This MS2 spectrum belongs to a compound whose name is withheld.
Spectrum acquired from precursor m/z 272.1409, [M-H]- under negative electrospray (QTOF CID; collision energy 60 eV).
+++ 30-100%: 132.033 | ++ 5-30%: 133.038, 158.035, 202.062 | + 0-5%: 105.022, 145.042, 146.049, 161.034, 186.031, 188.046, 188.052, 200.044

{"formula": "C15H19N3O2", "smiles": "O=C(c1ccc2[nH]c(=O)[nH]c2c1)N1CCCCCCC1"}
